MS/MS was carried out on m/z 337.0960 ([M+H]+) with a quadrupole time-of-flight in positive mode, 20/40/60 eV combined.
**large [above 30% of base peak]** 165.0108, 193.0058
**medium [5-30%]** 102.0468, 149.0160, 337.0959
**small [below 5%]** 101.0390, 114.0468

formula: C16H17ClN2O4
smiles: CNC(=O)C1CN(C(=O)C2=Cc3cc(Cl)ccc3OC2)CCO1
